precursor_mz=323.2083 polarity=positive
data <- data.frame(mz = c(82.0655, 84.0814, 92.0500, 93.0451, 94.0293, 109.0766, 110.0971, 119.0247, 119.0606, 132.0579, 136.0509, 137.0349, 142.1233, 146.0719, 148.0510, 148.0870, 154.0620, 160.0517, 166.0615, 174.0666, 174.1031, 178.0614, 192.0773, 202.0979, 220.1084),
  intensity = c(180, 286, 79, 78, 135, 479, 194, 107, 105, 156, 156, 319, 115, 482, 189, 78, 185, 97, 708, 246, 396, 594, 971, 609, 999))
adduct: [M+H]+
candidate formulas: C9H26N10OS (-0.5 ppm), C16H26N4O3 (+1.7 ppm), C11H27ClN8O (+4.3 ppm); 18 CHNOPSFCl formulas within 10 ppm
formula: C16H26N4O3
precursor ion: C16H27N4O3+
fragments: 220.1084 C11H14N3O2+, 202.0979 C11H12N3O+, 192.0773 C9H10N3O2+, 178.0614 C8H8N3O2+, 174.1031 C10H12N3+, 166.0615 C7H8N3O2+, 146.0719 C8H8N3+, 109.0766 C6H9N2+
diagnostic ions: 84.0814 = tetrahydropyridinium (piperidine type)
smiles: CCOC(=O)c1cnc(NC2CCCN(CCOC)C2)nc1C
instrument: Bruker timsTOF Pro 2
collision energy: 60 eV
ccs: 185.6
